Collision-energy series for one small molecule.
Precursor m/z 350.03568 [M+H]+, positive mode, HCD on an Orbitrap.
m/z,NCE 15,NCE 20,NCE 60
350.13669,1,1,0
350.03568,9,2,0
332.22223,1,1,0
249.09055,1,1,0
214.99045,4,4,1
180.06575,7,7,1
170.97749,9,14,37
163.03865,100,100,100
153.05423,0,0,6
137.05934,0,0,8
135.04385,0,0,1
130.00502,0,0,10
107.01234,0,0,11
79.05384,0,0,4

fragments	170.97749 C6H4ClN2S+, 163.03865 C9H7O3+, 107.01234 C6H3O2+
formula	C15H12ClN3O3S
smiles	O=C(NC(=S)Nc1ccc(Cl)cn1)c1ccc2c(c1)OCCO2
